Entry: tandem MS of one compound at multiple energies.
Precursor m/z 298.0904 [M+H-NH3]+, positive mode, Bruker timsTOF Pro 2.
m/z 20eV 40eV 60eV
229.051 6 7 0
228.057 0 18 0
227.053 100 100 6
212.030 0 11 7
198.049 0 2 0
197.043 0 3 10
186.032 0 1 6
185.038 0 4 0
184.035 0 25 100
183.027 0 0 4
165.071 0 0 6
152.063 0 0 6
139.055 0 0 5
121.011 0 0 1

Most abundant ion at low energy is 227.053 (C14H11OS+); at high energy it is 184.035 (C12H8S+).
- What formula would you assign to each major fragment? 227.053 C14H11OS+; 212.030 C13H8OS+; 184.035 C12H8S+
- Deduce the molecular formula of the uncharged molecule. C17H18N2O2S
- What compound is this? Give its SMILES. Cc1ccc(C(=O)NC(C)C(N)=O)c(Sc2ccccc2)c1
